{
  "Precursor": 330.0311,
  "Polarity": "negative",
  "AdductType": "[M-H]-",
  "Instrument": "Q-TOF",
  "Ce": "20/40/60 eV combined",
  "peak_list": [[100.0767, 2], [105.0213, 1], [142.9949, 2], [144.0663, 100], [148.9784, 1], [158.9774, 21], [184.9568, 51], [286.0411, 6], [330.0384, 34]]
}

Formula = C14H15Cl2NO4
Smiles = C(C(=O)O)C1CN(C(=O)Cc2cc(Cl)ccc2Cl)CCO1
